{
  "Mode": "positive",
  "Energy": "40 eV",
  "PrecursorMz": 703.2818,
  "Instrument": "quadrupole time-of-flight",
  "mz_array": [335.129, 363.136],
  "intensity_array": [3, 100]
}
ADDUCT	[2M+Na]+
NEUTRAL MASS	340.1459
FORMULA	C14H18F2N6O2
